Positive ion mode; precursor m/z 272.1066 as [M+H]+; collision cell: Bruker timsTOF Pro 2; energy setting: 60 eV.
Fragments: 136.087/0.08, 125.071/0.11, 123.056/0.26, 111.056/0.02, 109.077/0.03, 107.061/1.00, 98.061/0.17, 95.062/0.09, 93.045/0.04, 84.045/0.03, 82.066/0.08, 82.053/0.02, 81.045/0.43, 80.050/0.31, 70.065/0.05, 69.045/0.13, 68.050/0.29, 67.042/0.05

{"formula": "C11H17N3O3S", "smiles": "O=S(=O)(C1CC1)N1CCOC(Cn2cccn2)C1"}
